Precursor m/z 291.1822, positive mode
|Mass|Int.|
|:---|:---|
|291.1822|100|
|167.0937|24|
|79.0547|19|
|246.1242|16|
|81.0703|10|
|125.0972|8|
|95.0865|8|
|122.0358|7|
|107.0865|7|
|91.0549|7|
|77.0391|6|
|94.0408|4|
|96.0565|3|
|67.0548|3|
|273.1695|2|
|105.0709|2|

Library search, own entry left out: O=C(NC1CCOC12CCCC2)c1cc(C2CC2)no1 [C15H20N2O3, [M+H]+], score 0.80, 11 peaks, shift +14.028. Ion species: [M+H]+. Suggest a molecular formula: C15H22N4O2. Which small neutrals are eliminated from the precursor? C2H7N (dimethylamine or ethylamine) to 246.1242. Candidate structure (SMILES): C12CCCC(Nc3ccc(C(=O)NCC)nn3)C1CCO2. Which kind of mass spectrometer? Bruker timsTOF Pro 2. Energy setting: stepped 20/40/60 eV. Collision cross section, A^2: 175.2.
